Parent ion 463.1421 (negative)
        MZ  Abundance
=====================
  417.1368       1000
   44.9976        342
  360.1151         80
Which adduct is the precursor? [M+HCOO]-. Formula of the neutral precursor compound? C23H19FN4O3. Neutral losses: CH2O2 (formic acid from the adduct) to 417.1368. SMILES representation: C#CCNC(=O)c1cccc(-c2noc(C3CC(=O)N(C)C3c3ccc(F)cc3)n2)c1. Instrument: Orbitrap ID-X. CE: 15% (normalized).
